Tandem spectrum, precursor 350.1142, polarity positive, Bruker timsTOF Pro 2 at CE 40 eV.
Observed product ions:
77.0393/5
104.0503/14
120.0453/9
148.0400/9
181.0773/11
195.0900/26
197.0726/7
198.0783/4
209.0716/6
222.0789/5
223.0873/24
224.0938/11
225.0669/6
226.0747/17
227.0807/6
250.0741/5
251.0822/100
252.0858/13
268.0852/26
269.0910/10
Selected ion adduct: [M+H]+
What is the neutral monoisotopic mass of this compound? 349.1063
Parent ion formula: C19H16N3O4+
Write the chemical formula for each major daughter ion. 251.0822 C15H11N2O2+; 250.0741 C15H10N2O2+; 226.0747 C13H10N2O2+; 225.0669 C13H9N2O2+; 223.0873 C14H11N2O+; 222.0789 C14H10N2O+; 209.0716 C13H9N2O+; 181.0773 C12H9N2+
Which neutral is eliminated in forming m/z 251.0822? C4H5NO2
Do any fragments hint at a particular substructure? 77.0393 = phenyl
Molecular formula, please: C19H15N3O4
Best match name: (1,2-oxazol-5-yl)methyl 3-(5-methylfuran-2-yl)-1-phenyl-1H-pyrazole-4-carboxylate
Molecular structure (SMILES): o1nccc1COC(=O)c1cn(-c2ccccc2)nc1-c1ccc(C)o1
